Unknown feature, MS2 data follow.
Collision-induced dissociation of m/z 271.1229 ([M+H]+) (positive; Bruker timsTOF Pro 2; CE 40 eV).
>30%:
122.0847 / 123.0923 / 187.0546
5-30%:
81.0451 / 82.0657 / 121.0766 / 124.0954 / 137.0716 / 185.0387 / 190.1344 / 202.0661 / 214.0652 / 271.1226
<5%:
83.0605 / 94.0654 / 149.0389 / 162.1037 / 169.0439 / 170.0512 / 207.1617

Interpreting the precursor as [M+H]+ gives M = 271.1229 - 1.0073, i.e. 270.1156 Da.
We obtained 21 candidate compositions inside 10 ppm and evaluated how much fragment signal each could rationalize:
C19H14N2 -0.3 ppm, 86%
C9H12F2N8 +1.2 ppm, 87%
C11H18N4O2S +2.1 ppm, 98%
Best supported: C11H18N4O2S, mass error +2.1 ppm, RDBE 5.
Consistent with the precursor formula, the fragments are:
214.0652 C8H12N3O2S+, loss of C3H7N
202.0661 C7H12N3O2S+, loss of C4H7N
187.0546 C7H11N2O2S+, loss of C4H8N2
185.0387 C7H9N2O2S+, loss of C4H10N2
169.0439 C7H9N2OS+, loss of C4H10N2O
123.0923 C7H11N2+, loss of C4H8N2O2S
122.0847 C7H10N2+, loss of C4H9N2O2S
121.0766 C7H9N2+, loss of C4H10N2O2S
81.0451 C4H5N2+, loss of C7H14N2O2S
Give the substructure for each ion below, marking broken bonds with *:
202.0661 *N(*)S(=O)(=O)c1cn2c(n1)CCCC2
187.0546 *S(=O)(=O)c1cn2c(n1)CCCC2
185.0387 *S(=O)(=O)c1cn2c(n1)CCCC2
123.0923 *c1cn2c(n1)CCCC2
Taken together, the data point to NC1CCN(S(=O)(=O)c2cn3c(n2)CCCC3)C1 (C11H18N4O2S).
